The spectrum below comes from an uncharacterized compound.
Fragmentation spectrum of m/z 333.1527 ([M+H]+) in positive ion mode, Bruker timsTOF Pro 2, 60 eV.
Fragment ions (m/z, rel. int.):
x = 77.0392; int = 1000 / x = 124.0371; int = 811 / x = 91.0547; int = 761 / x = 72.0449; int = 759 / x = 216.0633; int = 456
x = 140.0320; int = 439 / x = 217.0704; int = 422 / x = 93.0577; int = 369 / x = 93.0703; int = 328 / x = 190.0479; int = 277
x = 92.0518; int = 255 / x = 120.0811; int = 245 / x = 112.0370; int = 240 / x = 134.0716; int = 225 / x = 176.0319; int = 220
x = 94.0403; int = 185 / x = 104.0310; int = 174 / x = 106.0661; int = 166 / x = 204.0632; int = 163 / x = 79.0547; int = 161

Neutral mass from [M+H]+: 333.1527 - 1.0073 = 332.1454 Da.
Accurate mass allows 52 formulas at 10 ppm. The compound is C14H19F3N4O2 (-1.8 ppm, 6 rings plus double bonds).
Explaining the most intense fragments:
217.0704 C8H8F3N4+, loss of C6H12O2
140.0320 C4H5F3NO+, loss of C10H15N3O
134.0716 C7H8N3+, loss of C7H12F3NO2
124.0371 C4H5F3N+, loss of C10H15N3O2
112.0370 C3H5F3N+, loss of C11H15N3O2
94.0403 C4H4N3+, loss of C10H16F3NO2
72.0449 C3H6NO+, loss of C11H14F3N3O
Fragments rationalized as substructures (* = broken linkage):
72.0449 *C(=O)N(C)C
Candidate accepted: CN(C)C(=O)c1ccc(N2CC(C(F)(F)F)OC(C)(C)C2)nn1, C14H19F3N4O2.
